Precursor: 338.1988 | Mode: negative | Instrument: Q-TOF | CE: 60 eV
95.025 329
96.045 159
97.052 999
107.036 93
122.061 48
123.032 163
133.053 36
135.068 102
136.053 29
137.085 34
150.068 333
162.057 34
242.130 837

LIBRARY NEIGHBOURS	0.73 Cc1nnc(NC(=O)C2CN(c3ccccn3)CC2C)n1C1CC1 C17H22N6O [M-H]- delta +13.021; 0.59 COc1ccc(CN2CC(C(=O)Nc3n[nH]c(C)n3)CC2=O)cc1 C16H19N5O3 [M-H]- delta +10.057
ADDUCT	[M-H]-
NEUTRAL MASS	339.2059
CANDIDATE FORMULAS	C19H25N5O (+0.5 ppm), C15H31ClFN3O2 (-8.3 ppm), C19H30FNOS (+8.4 ppm); 22 CHNOPSFCl formulas within 10 ppm
FORMULA	C19H25N5O
PRECURSOR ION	C19H24N5O-
SMILES	Cc1nnc(NC(=O)C2CCCN(Cc3ccccc3)C2)n1C1CC1
